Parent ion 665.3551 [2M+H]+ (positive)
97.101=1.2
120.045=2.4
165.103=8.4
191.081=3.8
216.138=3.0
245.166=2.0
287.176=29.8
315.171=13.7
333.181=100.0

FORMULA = C18H24N2O4
FRAGMENTS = 333.181 C18H25N2O4+, 315.171 C18H23N2O3+, 287.176 C17H23N2O2+, 191.081 C10H11N2O2+, 165.103 C9H13N2O+
SMILES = c1(NC(=O)CC2(C(=O)O)CCCCC2)ccc(C(=O)NCC)cc1
INSTRUMENT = Bruker timsTOF Pro 2
COLLISION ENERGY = stepped 20/40/60 eV
CCS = 251.1
